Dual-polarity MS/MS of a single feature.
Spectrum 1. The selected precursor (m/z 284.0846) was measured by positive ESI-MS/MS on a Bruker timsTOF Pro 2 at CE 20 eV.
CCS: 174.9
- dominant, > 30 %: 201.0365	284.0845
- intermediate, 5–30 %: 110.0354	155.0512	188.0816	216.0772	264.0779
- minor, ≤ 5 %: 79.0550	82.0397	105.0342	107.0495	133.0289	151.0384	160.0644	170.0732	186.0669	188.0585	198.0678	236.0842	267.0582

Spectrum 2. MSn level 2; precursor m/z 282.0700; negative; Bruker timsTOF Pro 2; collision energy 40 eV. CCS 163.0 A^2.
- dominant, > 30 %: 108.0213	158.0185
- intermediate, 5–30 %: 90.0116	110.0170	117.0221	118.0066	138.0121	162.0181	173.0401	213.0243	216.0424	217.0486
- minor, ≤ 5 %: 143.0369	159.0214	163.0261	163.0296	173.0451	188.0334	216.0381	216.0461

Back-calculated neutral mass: 283.0773 from 284.0846 as [M+H]+, 283.0773 from 282.0700 as [M-H]-.
FORMULA	C12H11F2N3O3
FRAGMENTS	from the [M-H]- precursor, 217.0486 C10H7N3O3-; 216.0424 C10H6N3O3-; 163.0261 C8H5NO3-; 162.0181 C8H4NO3-; 117.0221 C7H3NO-
SMILES	COc1cc(C(=O)Nc2cn[nH]c2)ccc1OC(F)F
